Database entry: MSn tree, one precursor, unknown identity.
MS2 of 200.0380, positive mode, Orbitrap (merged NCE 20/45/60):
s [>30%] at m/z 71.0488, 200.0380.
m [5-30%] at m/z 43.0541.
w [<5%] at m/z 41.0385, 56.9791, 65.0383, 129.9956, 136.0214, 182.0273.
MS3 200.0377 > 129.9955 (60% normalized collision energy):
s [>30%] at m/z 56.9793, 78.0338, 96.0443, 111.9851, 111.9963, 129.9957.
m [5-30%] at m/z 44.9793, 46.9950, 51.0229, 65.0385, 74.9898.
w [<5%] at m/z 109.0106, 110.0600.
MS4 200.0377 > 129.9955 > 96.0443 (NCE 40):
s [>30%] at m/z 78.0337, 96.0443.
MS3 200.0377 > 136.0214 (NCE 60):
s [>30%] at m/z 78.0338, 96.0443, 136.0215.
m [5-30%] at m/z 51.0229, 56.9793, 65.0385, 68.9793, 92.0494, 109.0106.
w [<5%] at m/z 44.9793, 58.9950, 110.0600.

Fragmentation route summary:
C8H10NO3S+ -(C4H6O)-> C4H4NO2S+
C8H10NO3S+ -(CH4O3)-> C7H6NS+
adduct: [M+H]+
formula: C8H9NO3S
smiles: O=C(O)c1csc(C2CCCO2)n1
name: 2-(oxolan-2-yl)-1,3-thiazole-4-carboxylic acid
